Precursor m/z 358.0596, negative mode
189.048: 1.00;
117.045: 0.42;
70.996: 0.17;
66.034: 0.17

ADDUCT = [M+Cl]-
CANDIDATE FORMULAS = C15H15F2N3OS (-0.6 ppm), C11H14N7O3P (+1.9 ppm), C12H13F4N3O3 (+2.8 ppm), C11H22N3O2PS2 (+3.4 ppm), C11H19Cl2N5O2 (-4.3 ppm); 32 CHNOPSFCl formulas within 5 ppm
FORMULA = C15H15F2N3OS
SMILES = Cc1csc(-c2ccc(NC(=O)N3CCC(F)(F)C3)cc2)n1
INSTRUMENT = Orbitrap ID-X
COLLISION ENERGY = 60% (normalized)
